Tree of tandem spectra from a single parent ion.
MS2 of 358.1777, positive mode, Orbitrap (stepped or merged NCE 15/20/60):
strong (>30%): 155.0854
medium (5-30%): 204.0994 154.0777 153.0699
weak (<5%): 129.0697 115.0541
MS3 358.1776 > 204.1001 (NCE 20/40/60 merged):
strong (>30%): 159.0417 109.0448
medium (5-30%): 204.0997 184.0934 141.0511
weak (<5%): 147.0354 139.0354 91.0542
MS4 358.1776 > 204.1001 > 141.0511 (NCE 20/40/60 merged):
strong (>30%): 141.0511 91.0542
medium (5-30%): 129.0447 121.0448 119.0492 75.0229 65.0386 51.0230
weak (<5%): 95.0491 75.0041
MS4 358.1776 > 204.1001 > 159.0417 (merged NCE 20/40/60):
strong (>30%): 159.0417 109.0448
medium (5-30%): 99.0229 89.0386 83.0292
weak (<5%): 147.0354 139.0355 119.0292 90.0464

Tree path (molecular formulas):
C22H23F3N+ -(C12H10)-> C10H13F3N+ -(C2H6FN)-> C8H7F2+
C22H23F3N+ -(C12H10)-> C10H13F3N+ -(C2H7N)-> C8H6F3+
Which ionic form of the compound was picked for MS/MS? [M+H]+. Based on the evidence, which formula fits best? C22H22F3N. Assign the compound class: Benzenoids / Naphthalenes. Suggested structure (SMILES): CC(NCCCc1cccc(C(F)(F)F)c1)c1cccc2ccccc12. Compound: Cinacalcet.
